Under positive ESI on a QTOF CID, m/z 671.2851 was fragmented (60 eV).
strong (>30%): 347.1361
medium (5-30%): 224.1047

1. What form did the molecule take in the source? [2M+Na]+
2. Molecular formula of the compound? C19H20N2O3
3. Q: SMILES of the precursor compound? O=C(NCc1ccco1)N1CCCC2(C=Cc3ccccc3O2)C1
